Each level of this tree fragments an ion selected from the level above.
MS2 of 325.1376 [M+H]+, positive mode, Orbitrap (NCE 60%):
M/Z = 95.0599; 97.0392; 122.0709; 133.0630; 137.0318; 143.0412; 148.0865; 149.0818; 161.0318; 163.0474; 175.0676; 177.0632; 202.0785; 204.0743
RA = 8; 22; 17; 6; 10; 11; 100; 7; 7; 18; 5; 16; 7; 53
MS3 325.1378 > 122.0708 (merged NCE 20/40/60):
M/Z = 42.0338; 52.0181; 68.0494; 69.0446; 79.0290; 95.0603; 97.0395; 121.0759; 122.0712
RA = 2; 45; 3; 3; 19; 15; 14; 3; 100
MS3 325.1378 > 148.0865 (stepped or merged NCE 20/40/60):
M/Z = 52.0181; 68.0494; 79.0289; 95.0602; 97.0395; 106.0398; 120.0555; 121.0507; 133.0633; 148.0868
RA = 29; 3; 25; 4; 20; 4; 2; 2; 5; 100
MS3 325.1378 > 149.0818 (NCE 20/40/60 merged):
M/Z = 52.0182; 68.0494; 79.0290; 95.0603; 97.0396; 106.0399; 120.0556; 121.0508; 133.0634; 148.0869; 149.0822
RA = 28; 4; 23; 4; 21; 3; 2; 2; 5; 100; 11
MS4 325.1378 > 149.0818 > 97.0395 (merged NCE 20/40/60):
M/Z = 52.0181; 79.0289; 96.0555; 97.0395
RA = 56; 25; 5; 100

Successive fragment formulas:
C14H16F3N6+ -(C8H8F3N3)-> C6H8N3+
C14H16F3N6+ -(C6H6F3N3)-> C8H10N3+
C14H16F3N6+ -(C7H7F3N2)-> C7H9N4+
Q: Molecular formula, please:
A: C14H15F3N6
Q: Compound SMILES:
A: Cc1nc(N2CCN(c3cnccn3)CC2)cc(C(F)(F)F)n1
